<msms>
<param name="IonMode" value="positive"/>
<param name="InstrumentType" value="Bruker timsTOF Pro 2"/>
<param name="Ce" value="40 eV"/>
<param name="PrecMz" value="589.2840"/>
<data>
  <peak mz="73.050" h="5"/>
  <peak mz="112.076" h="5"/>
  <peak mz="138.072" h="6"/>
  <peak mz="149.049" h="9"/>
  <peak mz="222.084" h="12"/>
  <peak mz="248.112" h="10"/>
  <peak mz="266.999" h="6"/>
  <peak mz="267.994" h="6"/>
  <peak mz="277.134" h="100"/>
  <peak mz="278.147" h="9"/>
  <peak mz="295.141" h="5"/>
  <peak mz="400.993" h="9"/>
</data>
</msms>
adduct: [2M+H]+
fragments: 277.134 C15H18FN2O2+, 138.072 C8H9FN+, 112.076 C6H10NO+
formula: C15H19FN2O3
smiles: C1NC(=O)CCC1(C)C(=O)NCc1ccc(CO)c(F)c1
